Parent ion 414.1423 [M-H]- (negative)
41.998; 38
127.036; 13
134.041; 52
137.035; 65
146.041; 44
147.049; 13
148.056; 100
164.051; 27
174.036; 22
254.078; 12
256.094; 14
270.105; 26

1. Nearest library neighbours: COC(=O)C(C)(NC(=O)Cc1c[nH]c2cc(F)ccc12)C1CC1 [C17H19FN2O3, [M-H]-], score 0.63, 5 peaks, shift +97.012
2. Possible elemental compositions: C22H20F3N3O2 (-2.9 ppm), C13H22F4N7O2P (-3.1 ppm), C12H24ClF2N9OS (+3.5 ppm), C11H24F2N9O2PS (+4.0 ppm), C18H25NO10 (+4.2 ppm); 73 CHNOPSFCl formulas within 5 ppm
3. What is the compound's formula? C22H20F3N3O2
4. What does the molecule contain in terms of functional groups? amide, lactam, benzene ring, indole, aryl fluoride
5. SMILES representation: c1(CC(=O)NC2CCCN(Cc3ccc(F)cc3F)C2=O)c[nH]c2ccc(F)cc12
6. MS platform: Orbitrap ID-X
7. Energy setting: NCE 45
